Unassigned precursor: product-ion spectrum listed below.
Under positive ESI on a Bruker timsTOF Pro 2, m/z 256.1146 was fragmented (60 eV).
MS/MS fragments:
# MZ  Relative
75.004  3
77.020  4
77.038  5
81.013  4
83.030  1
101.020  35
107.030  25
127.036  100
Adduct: [M+H]+
Diagnostic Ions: 77.038 = phenyl
Formula: C13H15F2NO2
Smiles: C(c1cc(F)ccc1F)N1CCCC(C(=O)O)C1
Name: 1-[(2,5-difluorophenyl)methyl]piperidine-3-carboxylic acid
